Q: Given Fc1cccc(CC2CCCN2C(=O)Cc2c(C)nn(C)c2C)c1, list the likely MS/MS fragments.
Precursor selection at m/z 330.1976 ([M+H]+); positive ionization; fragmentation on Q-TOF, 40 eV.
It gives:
82.066 3.5
109.045 3.5
123.092 100.0
151.088 8.1
163.092 2.1
180.119 8.0
330.198 11.4
Ion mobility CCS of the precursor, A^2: 174.1
